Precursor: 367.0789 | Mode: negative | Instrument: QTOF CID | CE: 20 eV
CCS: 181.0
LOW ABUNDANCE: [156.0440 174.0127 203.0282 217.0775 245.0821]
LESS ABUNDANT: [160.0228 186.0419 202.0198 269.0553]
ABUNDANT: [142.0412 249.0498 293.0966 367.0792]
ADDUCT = [M-H]-
FORMULA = C17H13FN6OS
SMILES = O=C(CSc1nc2ccccc2c2nnnn12)NCc1ccccc1F
